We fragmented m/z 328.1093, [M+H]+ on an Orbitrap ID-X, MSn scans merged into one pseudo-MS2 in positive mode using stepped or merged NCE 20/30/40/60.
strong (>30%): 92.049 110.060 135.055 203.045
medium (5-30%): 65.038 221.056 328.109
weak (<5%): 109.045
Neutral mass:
327.1019
From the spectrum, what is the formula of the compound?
C17H14FN3O3
Which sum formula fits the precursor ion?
C17H15FN3O3+
Which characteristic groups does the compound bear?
amide, benzene ring, pyridine, pyrimidine, aryl fluoride
Structure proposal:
Cc1cccn2c(=O)c(C(=O)NCc3ccc(F)cc3)c(O)nc12
